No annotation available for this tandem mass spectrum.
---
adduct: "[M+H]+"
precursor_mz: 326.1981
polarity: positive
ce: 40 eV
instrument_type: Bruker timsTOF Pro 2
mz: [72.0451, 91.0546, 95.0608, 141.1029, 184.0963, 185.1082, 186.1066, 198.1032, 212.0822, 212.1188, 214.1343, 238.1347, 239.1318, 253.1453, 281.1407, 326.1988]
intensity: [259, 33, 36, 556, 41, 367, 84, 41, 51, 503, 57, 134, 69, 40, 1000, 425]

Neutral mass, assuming [M+H]+: 326.1981 - 1.0073 = 325.1908 Da.
Only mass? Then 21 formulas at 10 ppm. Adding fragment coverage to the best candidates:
C18H23N5O +1.7 ppm, 96%
C15H24FN5O2 -1.8 ppm, 64%
C16H28N3O2P -3.4 ppm, 60%
C10H27N7O3S +3.7 ppm, 97%
Candidate C18H23N5O preferred (+1.7 ppm, RDBE 10); candidates such as C10H27N7O3S achieve the same coverage only with more heteroatom kinds.
What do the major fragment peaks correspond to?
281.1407 C16H17N4O+, loss of dimethylamine or ethylamine (C2H7N)
253.1453 C15H17N4+, loss of C3H7NO
239.1318 C14H15N4+, loss of C4H9NO
238.1347 C15H16N3+, loss of C3H8N2O
214.1343 C13H16N3+, loss of C5H8N2O
212.1188 C13H14N3+, loss of C5H10N2O
198.1032 C12H12N3+, loss of C6H12N2O
141.1029 C7H13N2O+, loss of C11H11N3
72.0451 C3H6NO+, loss of C15H18N4
Substructures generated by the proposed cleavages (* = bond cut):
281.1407 *C(=O)N1CCN(c2ccnc(Cc3ccccc3)n2)CC1
253.1453 *N1CCN(c2ccnc(Cc3ccccc3)n2)CC1
238.1347 *CCN(CC*)c1ccnc(Cc2ccccc2)n1
141.1029 *CCN(CC*)C(=O)N(C)C
Taken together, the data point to CN(C)C(=O)N1CCN(c2ccnc(Cc3ccccc3)n2)CC1 (C18H23N5O).
